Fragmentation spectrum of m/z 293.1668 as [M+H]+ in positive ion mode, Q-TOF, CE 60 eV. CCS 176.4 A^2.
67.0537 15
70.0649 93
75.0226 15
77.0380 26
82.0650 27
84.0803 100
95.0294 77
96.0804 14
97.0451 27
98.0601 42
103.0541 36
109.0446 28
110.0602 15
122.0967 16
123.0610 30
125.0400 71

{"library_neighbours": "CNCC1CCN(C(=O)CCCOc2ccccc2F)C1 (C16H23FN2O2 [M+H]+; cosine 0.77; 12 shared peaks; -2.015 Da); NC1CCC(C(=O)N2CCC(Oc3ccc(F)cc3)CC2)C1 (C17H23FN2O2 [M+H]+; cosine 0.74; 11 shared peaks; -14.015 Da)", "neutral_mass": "292.1587", "formula": "C16H21FN2O2", "precursor_ion": "C16H22FN2O2+", "smiles": "NC1CC(C(=O)N2CCC(Oc3cccc(F)c3)CC2)C1", "name": "(1s,3s)-3-[4-(3-fluorophenoxy)piperidine-1-carbonyl]cyclobutan-1-amine"}
